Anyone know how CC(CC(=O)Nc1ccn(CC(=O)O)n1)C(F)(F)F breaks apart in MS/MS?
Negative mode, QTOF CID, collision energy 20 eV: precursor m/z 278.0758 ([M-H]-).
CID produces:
{114.0355, 6}
{134.0419, 100} [C5H6F2NO-]
{154.0482, 79} [C5H7F3NO-]
{278.0742, 11} [C10H11F3N3O3-]
